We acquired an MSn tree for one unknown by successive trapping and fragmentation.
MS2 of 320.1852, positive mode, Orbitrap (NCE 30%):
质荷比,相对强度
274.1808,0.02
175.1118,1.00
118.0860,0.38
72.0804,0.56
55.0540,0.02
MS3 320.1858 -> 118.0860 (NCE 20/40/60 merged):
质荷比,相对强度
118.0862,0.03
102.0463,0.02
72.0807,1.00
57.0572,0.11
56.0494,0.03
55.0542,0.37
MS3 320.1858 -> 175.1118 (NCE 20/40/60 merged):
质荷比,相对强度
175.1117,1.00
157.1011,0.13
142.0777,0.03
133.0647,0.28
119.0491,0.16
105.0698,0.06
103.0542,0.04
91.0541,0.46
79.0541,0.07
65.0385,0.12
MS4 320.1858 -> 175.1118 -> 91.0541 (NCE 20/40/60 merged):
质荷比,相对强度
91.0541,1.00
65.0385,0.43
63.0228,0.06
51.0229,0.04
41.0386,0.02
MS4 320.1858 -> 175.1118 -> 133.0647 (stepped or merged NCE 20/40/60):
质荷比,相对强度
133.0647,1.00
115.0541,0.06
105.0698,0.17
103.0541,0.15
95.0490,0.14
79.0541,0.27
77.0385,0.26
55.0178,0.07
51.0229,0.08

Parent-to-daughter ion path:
C18H26NO4+ -(C13H14O2)-> C5H12NO2+
C18H26NO4+ -(C6H11NO3)-> C12H15O+ -(C5H8O)-> C7H7+
C18H26NO4+ -(C6H11NO3)-> C12H15O+ -(C3H6)-> C9H9O+
ADDUCT	[M+H]+
FORMULA	C18H25NO4
CLASS	Carboxylic acids and derivatives
SMILES	CC(C)C(NC(=O)Cc1ccc2c(c1)CCC(C)(C)O2)C(=O)O
